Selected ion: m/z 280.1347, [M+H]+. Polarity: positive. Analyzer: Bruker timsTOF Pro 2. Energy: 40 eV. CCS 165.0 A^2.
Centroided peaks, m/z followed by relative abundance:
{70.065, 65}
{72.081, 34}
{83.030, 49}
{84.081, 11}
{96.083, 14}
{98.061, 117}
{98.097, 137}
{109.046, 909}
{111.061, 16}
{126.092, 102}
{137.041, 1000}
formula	C15H18FNO3
name	(1-ethyl-5-oxopyrrolidin-3-yl)methyl 3-fluoro-5-methylbenzoate
smiles	CCN1CC(COC(=O)c2cc(C)cc(F)c2)CC1=O
